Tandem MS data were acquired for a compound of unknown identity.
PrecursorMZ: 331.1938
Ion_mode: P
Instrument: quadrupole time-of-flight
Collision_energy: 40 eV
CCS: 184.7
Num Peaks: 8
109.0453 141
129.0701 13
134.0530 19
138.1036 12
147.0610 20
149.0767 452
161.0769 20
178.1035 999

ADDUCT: [M+H]+
DIAGNOSTIC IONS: 109.0453 = fluorobenzyl
FORMULA: C18H23FN4O
RDBE: 9
SMILES: Cc1nn(C)c(C)c1NC(=O)CN1CCC(c2cccc(F)c2)C1
